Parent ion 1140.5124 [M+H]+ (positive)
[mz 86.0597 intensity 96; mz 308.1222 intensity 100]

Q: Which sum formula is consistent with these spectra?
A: C58H73N7O17
Q: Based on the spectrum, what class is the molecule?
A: Carboxylic acids and derivatives / Amino acids, peptides, and analogues
Q: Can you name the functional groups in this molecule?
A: amide; lactam; phenol; alcohol; benzene ring; pyrrolidine
Q: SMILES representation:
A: CCCCCOc1ccc(-c2ccc(-c3ccc(C(=O)NC4CC(O)C(O)NC(=O)C5C(O)C(C)CN5C(=O)C(C(C)O)NC(=O)C(C(O)C(O)c5ccc(O)cc5)NC(=O)C5CC(O)CN5C(=O)C(C(C)O)NC4=O)cc3)cc2)cc1
Q: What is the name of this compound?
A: Anidulafungin
Q: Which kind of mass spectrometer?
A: Orbitrap ID-X
Q: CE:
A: NCE 20
